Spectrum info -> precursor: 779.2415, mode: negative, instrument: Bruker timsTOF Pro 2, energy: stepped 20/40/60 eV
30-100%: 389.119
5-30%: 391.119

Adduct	[2M-H]-
Formula	C19H22N2O5S
